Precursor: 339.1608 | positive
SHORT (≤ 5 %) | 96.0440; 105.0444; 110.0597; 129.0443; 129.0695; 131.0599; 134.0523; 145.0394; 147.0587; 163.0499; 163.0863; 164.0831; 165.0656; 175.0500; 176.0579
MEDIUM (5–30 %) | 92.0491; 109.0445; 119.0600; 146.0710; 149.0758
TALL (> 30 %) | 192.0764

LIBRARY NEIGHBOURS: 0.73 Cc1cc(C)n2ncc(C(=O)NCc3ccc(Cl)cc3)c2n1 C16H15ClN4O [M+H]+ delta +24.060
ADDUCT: [M+H]+
CANDIDATE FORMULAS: C19H27FS2 (-0.9 ppm), C19H19FN4O (-2.3 ppm), C13H24ClF5N2 (-3.8 ppm); 25 CHNOPSFCl formulas within 5 ppm
FORMULA: C19H19FN4O
DIAGNOSTIC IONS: 109.0445 = fluorobenzyl
GROUPS: amide, primary amine, benzene ring, pyridine, pyrrolidine, imidazole, aryl fluoride
SMILES: O=C(c1cn2cc(CN)ccc2n1)N1CCCC1c1ccc(F)cc1
INSTRUMENT: Orbitrap ID-X
COLLISION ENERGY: 60% (normalized)
